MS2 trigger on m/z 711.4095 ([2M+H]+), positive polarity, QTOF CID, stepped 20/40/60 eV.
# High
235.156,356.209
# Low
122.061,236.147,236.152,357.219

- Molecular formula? C19H25N5O2
- What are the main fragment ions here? 356.209 C19H26N5O2+; 235.156 C12H19N4O+; 122.061 C7H8NO+
- Elucidated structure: CCc1[nH]ccc1C(=O)N1CCC(c2cc(O)nc(N3CCCC3)n2)C1
